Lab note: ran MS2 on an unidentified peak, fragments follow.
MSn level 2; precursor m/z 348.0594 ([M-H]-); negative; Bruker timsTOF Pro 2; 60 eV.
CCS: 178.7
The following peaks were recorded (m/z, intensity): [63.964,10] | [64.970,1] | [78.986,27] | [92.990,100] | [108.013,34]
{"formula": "C13H17ClFN3O3S", "smiles": "CNS(=O)(=O)CC(=O)NC1CCN(c2ccc(F)c(Cl)c2)C1"}
